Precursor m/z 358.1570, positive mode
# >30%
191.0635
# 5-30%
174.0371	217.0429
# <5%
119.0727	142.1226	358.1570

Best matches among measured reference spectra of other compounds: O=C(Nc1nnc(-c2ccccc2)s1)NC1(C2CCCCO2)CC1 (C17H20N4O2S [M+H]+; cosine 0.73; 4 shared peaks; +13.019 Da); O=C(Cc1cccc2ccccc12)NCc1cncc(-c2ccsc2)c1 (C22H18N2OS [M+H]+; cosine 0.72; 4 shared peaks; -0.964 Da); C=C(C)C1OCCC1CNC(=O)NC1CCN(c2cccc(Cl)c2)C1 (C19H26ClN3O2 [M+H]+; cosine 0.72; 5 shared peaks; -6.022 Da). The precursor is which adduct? [M+H]+. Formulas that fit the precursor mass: C10H23N5O9 (+0.4 ppm), C11H22ClF2N7O2 (+1.6 ppm), C15H19N9S (+3.7 ppm), C19H23N3O2S (-3.8 ppm), C7H20F5N9S (+4.1 ppm); 35 CHNOPSFCl formulas within 5 ppm. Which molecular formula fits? C19H23N3O2S. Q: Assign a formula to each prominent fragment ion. 217.0429 C11H9N2OS+, 191.0635 C10H11N2S+, 174.0371 C10H8NS+. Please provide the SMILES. O=C(NCc1csc(-c2ccccc2)n1)NC1CCCC2OCCC12. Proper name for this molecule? 1-(octahydro-1-benzofuran-4-yl)-3-[(2-phenyl-1,3-thiazol-4-yl)methyl]urea. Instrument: Orbitrap ID-X. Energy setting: NCE 20.
